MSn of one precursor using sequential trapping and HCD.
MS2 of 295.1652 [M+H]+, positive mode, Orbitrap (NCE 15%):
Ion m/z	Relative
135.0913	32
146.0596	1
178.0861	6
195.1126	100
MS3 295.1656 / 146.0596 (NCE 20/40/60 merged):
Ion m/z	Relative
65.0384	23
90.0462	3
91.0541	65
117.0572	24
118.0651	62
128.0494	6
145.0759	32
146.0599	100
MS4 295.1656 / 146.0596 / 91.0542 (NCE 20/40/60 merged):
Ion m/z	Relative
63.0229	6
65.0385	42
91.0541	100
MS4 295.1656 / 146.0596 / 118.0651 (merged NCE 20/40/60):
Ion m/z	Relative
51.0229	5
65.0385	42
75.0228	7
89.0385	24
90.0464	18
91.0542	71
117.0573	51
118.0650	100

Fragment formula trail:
C15H23N2O4+, minus C6H15NO3 gives C9H8NO+, minus C2HNO gives C7H7+
C15H23N2O4+, minus C6H15NO3 gives C9H8NO+, minus CO gives C8H8N+
- What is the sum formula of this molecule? C15H22N2O4
- Deduced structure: O(C)C(=O)C(Cc1cccc(N)c1)NC(=O)OC(C)(C)C
